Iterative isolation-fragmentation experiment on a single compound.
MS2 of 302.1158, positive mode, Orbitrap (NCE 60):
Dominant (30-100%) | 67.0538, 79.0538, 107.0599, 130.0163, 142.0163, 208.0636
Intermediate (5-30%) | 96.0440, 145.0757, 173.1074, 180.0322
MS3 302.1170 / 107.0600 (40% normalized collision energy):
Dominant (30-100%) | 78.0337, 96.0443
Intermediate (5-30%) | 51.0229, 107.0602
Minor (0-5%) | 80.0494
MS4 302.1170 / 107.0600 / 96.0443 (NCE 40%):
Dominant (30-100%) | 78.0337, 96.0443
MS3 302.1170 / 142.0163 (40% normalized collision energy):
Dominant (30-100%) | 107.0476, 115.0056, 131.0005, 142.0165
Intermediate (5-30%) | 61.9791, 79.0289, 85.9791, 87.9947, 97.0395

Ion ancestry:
C15H17ClN5+, minus C9H10ClN3 gives C6H7N2+
C15H17ClN5+, minus C10H12N2 gives C5H5ClN3+
Question: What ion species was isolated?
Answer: [M+H]+
Question: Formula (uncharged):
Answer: C15H16ClN5
Question: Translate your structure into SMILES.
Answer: Clc1cnc(N2CCC3CN(c4ccccn4)CC32)nc1
